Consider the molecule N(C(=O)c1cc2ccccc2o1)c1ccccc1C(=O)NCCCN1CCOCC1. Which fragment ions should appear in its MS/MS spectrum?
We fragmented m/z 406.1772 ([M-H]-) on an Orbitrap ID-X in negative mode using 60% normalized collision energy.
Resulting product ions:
**TALL (30-100%)** 117.034	161.035	288.134
**MEDIUM (5-30%)** 41.998	118.029
